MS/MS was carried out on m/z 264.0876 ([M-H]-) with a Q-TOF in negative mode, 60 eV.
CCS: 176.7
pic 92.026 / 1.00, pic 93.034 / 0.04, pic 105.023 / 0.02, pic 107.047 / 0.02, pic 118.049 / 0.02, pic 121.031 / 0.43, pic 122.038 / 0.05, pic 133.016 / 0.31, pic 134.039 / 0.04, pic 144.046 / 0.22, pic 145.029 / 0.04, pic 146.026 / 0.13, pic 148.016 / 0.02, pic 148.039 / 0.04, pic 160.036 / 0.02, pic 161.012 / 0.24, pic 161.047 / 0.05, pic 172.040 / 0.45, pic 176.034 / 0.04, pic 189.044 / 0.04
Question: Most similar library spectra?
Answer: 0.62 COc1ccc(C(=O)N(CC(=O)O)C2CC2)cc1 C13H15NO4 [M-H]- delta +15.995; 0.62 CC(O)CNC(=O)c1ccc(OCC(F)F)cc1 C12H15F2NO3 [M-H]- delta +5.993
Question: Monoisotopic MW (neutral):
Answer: 265.0950
Question: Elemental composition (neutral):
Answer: C13H15NO5
Question: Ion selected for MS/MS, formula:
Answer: C13H14NO5-
Question: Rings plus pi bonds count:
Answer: 7
Question: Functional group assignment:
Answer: carboxylic acid, amide, methoxy, benzene ring
Question: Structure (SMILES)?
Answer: COc1ccc(C(=O)NC2(C(=O)O)CC2)c(OC)c1
